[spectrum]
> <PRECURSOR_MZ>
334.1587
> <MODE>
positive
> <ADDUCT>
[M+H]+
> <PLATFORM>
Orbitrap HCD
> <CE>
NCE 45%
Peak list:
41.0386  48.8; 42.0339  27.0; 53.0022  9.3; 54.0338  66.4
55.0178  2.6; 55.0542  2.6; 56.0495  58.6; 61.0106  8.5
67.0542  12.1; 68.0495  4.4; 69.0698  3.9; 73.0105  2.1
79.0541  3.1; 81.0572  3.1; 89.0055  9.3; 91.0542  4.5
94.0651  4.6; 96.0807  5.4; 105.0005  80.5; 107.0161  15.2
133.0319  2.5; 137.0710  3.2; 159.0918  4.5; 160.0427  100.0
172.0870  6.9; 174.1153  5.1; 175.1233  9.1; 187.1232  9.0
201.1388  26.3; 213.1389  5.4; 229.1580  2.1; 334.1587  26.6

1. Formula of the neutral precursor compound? C17H23N3O2S
2. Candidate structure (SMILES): CC(C)(C)c1nc2ccccc2n1C1CN(S(=O)(=O)C2CC2)C1
